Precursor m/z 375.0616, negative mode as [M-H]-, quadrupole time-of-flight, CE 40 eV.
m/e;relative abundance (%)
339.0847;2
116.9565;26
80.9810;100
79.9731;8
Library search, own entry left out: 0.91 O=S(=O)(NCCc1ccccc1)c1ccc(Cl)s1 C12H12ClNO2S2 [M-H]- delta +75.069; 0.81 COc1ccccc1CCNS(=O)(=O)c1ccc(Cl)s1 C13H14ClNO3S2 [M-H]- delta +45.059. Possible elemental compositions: C18H14F2N2O3S (-1.2 ppm), C15H21ClN2O3S2 (+1.8 ppm), C11H19F6O3PS (-2.1 ppm), C9H15ClF2N6O6 (-5.6 ppm); 182 CHNOPSFCl formulas within 10 ppm. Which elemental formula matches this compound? C15H21ClN2O3S2. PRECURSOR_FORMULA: C15H20ClN2O3S2-. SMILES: CN(CC(=O)NCCC1=CCCCC1)S(=O)(=O)c1ccc(Cl)s1.
